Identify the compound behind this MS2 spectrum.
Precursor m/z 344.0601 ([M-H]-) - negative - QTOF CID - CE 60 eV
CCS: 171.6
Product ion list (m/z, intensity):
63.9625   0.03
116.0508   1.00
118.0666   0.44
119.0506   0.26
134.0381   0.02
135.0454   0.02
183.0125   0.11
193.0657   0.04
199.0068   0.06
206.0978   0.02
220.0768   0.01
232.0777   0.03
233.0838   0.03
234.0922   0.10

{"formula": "C17H15NO5S", "smiles": "O=C(O)c1cccc2c1N(S(=O)(=O)c1ccc3c(c1)CCO3)CC2"}
